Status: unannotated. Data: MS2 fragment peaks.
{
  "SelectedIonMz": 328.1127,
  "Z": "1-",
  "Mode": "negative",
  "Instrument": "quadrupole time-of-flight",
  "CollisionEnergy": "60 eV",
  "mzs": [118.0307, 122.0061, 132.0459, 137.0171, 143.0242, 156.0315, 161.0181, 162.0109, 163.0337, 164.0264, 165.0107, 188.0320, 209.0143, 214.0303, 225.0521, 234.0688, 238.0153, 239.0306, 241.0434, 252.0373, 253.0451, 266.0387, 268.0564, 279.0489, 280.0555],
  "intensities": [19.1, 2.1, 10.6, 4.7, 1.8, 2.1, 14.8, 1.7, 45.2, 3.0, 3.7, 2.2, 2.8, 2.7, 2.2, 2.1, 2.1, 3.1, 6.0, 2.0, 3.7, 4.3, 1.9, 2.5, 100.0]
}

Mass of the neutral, [M-H]- basis: 328.1127 + 1.0073 = 329.1200 Da
Only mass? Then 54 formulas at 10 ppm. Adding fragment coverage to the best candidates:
C17H19N3O2S +0.5 ppm, 97%
C14H20FN3O3S -2.9 ppm, 94%
C10H16FN9OS +5.2 ppm, 97%
C18H20NO3P +5.8 ppm, 93%
Candidate C17H19N3O2S preferred (+0.5 ppm, RDBE 10); candidates such as C10H16FN9OS achieve the same coverage only with more heteroatom kinds.
Working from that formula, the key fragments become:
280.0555 C15H10N3OS-, loss of C2H8O
266.0387 C14H8N3OS-, loss of C3H10O
253.0451 C14H9N2OS-, loss of C3H9NO
163.0337 C8H7N2S-, loss of C9H11NO2
161.0181 C8H5N2S-, loss of C9H13NO2
137.0171 C6H5N2S-, loss of C11H13NO2
132.0459 C8H6NO-, loss of C9H12N2OS
The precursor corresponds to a C17H19N3O2S species with structure COCC(Nc1ncnc2scc(C)c12)c1cccc(OC)c1.
Stereochemistry: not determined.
